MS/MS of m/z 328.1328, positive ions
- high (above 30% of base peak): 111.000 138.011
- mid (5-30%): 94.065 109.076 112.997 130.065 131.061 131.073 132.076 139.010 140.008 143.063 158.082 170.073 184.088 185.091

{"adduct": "[M+H]+", "candidate_formulas": "C14H18F5NO2 (-0.8 ppm), C17H18ClN5 (+1.4 ppm), C11H19F2N3O6 (+4.1 ppm), C17H23ClFNS (+9.6 ppm); 50 CHNOPSFCl formulas within 10 ppm", "formula": "C17H18ClN5", "fragments": "184.088 C11H10N3+, 111.000 C6H4Cl+, 109.076 C6H9N2+", "groups": "benzene ring; pyrazole; pyrimidine; aryl chloride", "smiles": "CC(C)c1c(NCc2cncnc2)cnn1-c1ccccc1Cl", "name": "1-(2-chlorophenyl)-5-(propan-2-yl)-N-[(pyrimidin-5-yl)methyl]-1H-pyrazol-4-amine", "instrument": "Bruker timsTOF Pro 2", "collision_energy": "60 eV", "ccs": "177.7"}
